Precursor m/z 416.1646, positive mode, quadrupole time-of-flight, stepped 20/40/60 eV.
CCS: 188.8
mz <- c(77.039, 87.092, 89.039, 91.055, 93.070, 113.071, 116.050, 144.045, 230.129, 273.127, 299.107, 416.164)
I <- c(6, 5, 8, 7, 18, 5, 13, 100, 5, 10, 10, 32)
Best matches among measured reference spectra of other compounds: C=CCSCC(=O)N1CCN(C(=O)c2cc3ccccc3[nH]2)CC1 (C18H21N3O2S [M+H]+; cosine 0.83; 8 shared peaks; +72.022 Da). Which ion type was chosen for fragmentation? [M+H]+. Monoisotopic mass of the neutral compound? 415.1566. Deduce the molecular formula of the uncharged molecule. C21H25N3O4S. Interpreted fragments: 144.045 C9H6NO+, 116.050 C8H6N+, 93.070 C7H9+, 91.055 C7H7+, 89.039 C7H5+. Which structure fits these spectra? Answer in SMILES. O=C(c1cc2ccccc2[nH]1)N1CCN(C(=O)C2CC23CCS(=O)(=O)CC3)CC1. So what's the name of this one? 1-[4-(1H-indole-2-carbonyl)piperazine-1-carbonyl]-6lambda6-thiaspiro[2.5]octane-6,6-dione.
